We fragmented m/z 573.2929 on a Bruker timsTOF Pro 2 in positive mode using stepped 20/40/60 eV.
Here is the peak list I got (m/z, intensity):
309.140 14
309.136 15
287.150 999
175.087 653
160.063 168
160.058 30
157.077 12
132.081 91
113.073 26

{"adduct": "[2M+H]+", "formula": "C15H18N4O2", "fragments": "287.150 C15H19N4O2+; 175.087 C10H11N2O+; 132.081 C9H10N+", "smiles": "CC(C)c1noc(CNc2cccc3c2CCNC3=O)n1"}
